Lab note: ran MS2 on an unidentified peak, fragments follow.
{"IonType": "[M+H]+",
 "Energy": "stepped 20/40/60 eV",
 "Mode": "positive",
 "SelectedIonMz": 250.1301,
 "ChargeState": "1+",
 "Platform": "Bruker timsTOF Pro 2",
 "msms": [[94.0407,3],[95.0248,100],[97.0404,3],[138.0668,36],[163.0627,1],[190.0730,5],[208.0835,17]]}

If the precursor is [M+H]+, then M = 250.1301 - 1.0073 = 249.1228 Da.
How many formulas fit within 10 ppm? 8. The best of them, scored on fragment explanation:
C11H15N5O2 +1.0 ppm, 100%
C8H16FN5O3 -3.6 ppm, 100%
C6H16ClN9 +4.4 ppm, 96%
Tied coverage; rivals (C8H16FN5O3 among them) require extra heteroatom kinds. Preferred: C11H15N5O2, +1.0 ppm, RDBE 7.
Taking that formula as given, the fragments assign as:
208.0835 C8H10N5O2+, loss of propene (C3H6)
190.0730 C8H8N5O+, loss of C3H8O
138.0668 C6H8N3O+, loss of C5H8N2O
97.0404 C4H5N2O+, loss of C7H11N3O
95.0248 C4H3N2O+, loss of C7H13N3O
Cleaved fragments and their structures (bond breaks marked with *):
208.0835 *n1nccc1C(=O)NC(C)c1ncon1
97.0404 *C(C)c1ncon1
95.0248 *C(C)c1ncon1
In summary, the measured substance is CC(NC(=O)c1ccnn1C(C)C)c1ncon1, of composition C11H15N5O2.
